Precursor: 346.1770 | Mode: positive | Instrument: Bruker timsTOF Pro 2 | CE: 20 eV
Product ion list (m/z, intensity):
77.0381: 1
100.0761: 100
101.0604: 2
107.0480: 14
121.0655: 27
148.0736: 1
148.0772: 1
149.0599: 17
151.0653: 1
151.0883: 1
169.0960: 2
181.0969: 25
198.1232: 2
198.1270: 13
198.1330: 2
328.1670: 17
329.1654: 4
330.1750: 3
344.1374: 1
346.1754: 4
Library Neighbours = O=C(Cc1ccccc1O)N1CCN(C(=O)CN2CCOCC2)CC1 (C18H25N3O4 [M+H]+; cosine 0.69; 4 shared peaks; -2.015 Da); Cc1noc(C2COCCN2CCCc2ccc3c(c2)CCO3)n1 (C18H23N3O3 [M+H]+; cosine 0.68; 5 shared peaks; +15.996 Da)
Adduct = [M+H]+
Formula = C18H23N3O4
Fragments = 328.1670 C18H22N3O3+, 181.0969 C9H13N2O2+, 149.0599 C9H9O2+, 121.0655 C8H9O+, 100.0761 C5H10NO+
Neutral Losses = H2O (water) to 328.1670
Groups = amide, phenol, benzene ring
Smiles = O1CCC(NC(=O)CCc2ccccc2O)(c2nc(CC)no2)CC1
